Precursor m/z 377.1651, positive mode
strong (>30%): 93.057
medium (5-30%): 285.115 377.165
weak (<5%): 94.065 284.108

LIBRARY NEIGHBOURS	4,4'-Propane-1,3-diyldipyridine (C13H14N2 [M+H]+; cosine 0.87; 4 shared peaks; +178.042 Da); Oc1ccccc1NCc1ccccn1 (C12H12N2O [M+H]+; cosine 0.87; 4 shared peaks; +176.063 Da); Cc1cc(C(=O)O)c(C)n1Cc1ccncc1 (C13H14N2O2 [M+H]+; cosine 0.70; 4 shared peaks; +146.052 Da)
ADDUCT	[M+H]+
NEUTRAL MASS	376.1576
FORMULA	C26H20N2O
FRAGMENTS	285.115 C20H15NO+; 284.108 C20H14NO+; 93.057 C6H7N+
RDBE	18
CLASS	Anthracenes
SMILES	O=C1c2ccccc2C(Cc2ccncc2)(Cc2ccncc2)c2ccccc21
INSTRUMENT	Orbitrap ID-X
COLLISION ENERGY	NCE 20
